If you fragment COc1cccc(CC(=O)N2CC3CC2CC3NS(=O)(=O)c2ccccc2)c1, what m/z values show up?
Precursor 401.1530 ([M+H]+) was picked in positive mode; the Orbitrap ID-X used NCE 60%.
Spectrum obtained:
strong (>30%): 121.0642 [C8H9O+]
medium (5-30%): 67.0538 [C5H7+] 68.0491 [C4H6N+] 70.0646 [C4H8N+] 79.0537 [C6H7+] 81.0330 [C5H5O+] 91.0537 [C7H7+] 95.0487 [C6H7O+] 96.0803 [C6H10N+] 105.0442 125.0051 [C6H5OS+] 141.0001 [C6H5O2S+] 253.1001 [C12H17N2O2S+]
weak (<5%): 94.0646 [C6H8N+]
